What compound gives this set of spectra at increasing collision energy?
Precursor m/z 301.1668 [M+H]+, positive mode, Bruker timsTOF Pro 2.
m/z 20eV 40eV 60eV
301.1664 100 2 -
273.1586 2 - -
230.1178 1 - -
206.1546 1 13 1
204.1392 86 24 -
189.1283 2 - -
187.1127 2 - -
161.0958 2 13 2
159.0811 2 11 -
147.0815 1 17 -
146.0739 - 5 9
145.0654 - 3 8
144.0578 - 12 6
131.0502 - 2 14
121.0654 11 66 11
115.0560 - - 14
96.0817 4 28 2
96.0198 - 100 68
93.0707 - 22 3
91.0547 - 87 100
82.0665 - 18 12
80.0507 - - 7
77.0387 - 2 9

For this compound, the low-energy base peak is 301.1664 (C16H21N4O2+) and the high-energy base peak is 91.0547 (C7H7+).
Can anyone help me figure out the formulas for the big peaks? 206.1546 C13H20NO+; 204.1392 C13H18NO+; 161.0958 C11H13O+; 159.0811 C11H11O+; 147.0815 C10H11O+; 131.0502 C9H7O+; 121.0654 C8H9O+; 115.0560 C9H7+. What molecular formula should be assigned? C16H20N4O2. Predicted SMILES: COc1ccccc1CC1CCN(C(=O)c2c[nH]nn2)CC1.
